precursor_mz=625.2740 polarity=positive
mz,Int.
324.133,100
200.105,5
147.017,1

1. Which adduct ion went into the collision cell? [2M+Na]+
2. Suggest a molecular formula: C16H19N3O3
3. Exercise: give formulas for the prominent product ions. 324.133 C16H19N3NaO3+; 200.105 C11H15NNaO+
4. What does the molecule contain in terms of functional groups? methoxy; urea; benzene ring; pyrrolidine
5. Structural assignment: COc1ccc(C2CCCN2C(=O)Nc2cc(C)on2)cc1
6. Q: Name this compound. 2-(4-methoxyphenyl)-N-(5-methyl-1,2-oxazol-3-yl)pyrrolidine-1-carboxamide
7. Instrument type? Bruker timsTOF Pro 2
8. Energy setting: stepped 20/40/60 eV
9. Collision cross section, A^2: 262.8
